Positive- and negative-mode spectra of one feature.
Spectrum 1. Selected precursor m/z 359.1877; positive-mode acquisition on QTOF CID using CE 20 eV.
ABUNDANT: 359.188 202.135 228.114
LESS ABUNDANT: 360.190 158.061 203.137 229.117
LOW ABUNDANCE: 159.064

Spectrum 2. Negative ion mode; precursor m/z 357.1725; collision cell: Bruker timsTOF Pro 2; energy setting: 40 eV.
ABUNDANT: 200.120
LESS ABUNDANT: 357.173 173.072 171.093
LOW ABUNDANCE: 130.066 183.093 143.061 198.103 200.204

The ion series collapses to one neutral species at 358.1804 from 359.1877 as [M+H]+, 358.1798 from 357.1725 as [M-H]-.
formula: C22H22N4O
fragments: from the [M-H]- precursor, 200.120 C12H14N3-, 183.093 C12H11N2-, 173.072 C10H9N2O-, 171.093 C11H11N2-, 130.066 C9H8N-
name: 2-[1-(6-methyl-1H-indole-2-carbonyl)piperidin-4-yl]-1H-1,3-benzodiazole
smiles: Cc1ccc2cc(C(=O)N3CCC(c4nc5ccccc5[nH]4)CC3)[nH]c2c1
